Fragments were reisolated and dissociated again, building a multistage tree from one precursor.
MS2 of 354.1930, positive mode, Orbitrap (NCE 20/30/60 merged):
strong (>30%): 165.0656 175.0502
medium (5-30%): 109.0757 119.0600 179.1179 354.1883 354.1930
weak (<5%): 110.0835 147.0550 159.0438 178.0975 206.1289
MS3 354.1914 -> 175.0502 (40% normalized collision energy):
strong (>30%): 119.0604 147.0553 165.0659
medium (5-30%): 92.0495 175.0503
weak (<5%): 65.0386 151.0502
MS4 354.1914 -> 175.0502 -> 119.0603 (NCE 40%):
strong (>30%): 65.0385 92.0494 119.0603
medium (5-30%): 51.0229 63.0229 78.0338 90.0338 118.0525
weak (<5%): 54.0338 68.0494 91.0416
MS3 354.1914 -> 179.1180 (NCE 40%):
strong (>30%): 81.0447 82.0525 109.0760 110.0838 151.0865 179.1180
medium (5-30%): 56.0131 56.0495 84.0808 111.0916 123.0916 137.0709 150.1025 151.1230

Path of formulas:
C19H24N5O2+ -(C10H17N3)-> C9H7N2O2+ -(C2O2)-> C7H7N2+
{"adduct": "[M+H]+", "formula": "C19H23N5O2", "smiles": "c1cc2[nH]c(=O)n(C)c2cc1C(=O)N1CCC(c2cnn(CC)c2)CC1"}
